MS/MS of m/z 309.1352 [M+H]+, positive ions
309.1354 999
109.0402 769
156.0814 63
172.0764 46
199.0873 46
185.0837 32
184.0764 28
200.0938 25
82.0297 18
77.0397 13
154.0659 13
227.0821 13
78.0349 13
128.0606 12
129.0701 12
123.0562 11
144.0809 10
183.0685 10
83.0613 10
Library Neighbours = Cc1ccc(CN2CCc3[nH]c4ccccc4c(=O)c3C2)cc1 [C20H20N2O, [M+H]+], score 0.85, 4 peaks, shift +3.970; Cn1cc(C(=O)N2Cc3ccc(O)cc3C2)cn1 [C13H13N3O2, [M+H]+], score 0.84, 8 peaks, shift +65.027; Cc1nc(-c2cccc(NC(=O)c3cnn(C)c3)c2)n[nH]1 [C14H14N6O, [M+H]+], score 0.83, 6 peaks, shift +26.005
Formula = C17H16N4O2
Fragments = 199.0873 C12H11N2O+, 185.0837 C10H9N4+, 172.0764 C11H10NO+, 156.0814 C11H10N+, 109.0402 C5H5N2O+
Smiles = Cn1cc(C(=O)NCc2ccnc(Oc3ccccc3)c2)cn1
Name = 1-methyl-N-[(2-phenoxypyridin-4-yl)methyl]-1H-pyrazole-4-carboxamide
Instrument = Bruker timsTOF Pro 2
Collision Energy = stepped 20/40/60 eV
Ccs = 174.6
